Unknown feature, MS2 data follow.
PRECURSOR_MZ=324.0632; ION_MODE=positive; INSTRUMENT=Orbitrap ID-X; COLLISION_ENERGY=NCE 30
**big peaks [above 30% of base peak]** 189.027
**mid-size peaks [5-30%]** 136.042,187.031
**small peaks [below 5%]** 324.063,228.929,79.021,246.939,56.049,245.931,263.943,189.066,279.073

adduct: [M+H]+
formula: C11H12F3N3O3S
smiles: O=C(Nc1ccc(C(F)(F)F)nc1)N1CCS(=O)(=O)CC1
